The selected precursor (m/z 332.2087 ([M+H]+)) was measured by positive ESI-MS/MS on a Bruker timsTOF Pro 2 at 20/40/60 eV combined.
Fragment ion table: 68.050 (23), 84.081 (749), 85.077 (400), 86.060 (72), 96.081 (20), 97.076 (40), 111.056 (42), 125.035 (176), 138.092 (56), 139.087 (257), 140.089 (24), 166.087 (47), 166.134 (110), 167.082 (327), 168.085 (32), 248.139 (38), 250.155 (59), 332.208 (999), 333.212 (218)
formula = C17H25N5O2
smiles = CCCc1noc(CCC(=O)N2CCCC(n3cc(C)cn3)C2)n1
